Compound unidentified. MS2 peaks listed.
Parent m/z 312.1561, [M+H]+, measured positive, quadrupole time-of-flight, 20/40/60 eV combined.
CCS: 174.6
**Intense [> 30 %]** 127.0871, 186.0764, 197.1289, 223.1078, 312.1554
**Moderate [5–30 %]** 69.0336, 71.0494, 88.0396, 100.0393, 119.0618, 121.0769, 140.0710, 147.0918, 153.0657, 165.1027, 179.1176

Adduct [M+H]+ -> M = 312.1561 - 1.0073 = 311.1488 Da
Searched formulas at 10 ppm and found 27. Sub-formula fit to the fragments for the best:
C15H17N7O -2.0 ppm, 90%
C14H21N3O5 +2.3 ppm, 100%
C9H19F2N7O3 -9.4 ppm, 89%
Chosen: C14H21N3O5. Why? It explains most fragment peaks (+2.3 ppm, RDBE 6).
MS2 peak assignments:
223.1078 C11H15N2O3+, loss of C3H7NO2
197.1289 C10H17N2O2+, loss of C4H5NO3
186.0764 C8H12NO4+, loss of C6H10N2O
179.1176 C10H15N2O+, loss of C4H7NO4
165.1027 C9H13N2O+, loss of C5H9NO4
147.0918 C9H11N2+, loss of C5H11NO5
127.0871 C6H11N2O+, loss of C8H11NO4
Bond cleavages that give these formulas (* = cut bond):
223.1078 *C(=O)C1CCOC1c1cnn(CCOC)c1
197.1289 *C1CCOC1c1cnn(CCOC)c1
186.0764 *C1OCCC1C(=O)NC(C)C(=O)O
165.1027 *CCn1cc(C2OCCC2*)cn1
ID: COCCn1cc(C2OCCC2C(=O)NC(C)C(=O)O)cn1  FORMULA: C14H21N3O5
